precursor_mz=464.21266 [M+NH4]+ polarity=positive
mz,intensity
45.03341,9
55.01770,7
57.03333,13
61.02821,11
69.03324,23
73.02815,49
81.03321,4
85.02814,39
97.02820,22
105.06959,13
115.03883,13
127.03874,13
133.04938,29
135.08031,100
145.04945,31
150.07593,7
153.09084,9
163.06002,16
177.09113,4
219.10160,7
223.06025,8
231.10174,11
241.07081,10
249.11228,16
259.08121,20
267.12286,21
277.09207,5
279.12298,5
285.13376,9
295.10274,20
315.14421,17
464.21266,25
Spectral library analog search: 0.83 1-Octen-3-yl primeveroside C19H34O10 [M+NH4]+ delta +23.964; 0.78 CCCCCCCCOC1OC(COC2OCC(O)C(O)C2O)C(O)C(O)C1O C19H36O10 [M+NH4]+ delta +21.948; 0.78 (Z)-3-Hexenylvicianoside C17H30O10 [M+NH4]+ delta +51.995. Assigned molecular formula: C20H30O11. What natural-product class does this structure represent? Shikimates and Phenylpropanoids > Phenylethanoids (C6-C2). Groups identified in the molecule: alcohol; methoxy; glycoside; benzene ring. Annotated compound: 2-(4-methoxyphenyl)ethyl 6-O-a-L-arabinopyranosyl-b-D-glucopyranoside. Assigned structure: C1(O)C(O)C(COC2OCC(O)C(O)C2O)OC(OCCc2ccc(OC)cc2)C1O. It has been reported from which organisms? Rhodiola rosea, Rhodiola heterodonta. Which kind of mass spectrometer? Orbitrap ID-X. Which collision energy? stepped or merged NCE 15/20/60.
